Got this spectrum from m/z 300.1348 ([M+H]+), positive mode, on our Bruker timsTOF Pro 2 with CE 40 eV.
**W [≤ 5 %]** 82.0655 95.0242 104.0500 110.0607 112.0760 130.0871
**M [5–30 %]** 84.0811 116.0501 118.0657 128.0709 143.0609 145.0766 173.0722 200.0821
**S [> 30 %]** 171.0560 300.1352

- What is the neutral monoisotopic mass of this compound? 299.1270
- Precursor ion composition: C16H18N3O3+
- What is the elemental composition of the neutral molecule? C16H17N3O3
- Functional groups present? carboxylic acid, amide, benzene ring, pyrrolidine, imidazole
- Elucidated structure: CC1(C(=O)O)CCN(C(=O)c2cncn2-c2ccccc2)C1
